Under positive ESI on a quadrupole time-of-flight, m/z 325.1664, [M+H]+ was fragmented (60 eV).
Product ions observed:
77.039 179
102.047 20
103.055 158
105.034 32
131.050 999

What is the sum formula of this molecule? C18H20N4O2
Predicted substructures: amide; secondary amine; benzene ring; furan; pyrazole
Q: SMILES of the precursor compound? NC(=O)c1cnn2c1CC(CNCc1cc3ccccc3o1)CC2
What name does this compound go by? 5-({[(1-benzofuran-2-yl)methyl]amino}methyl)-4H,5H,6H,7H-pyrazolo[1,5-a]pyridine-3-carboxamide
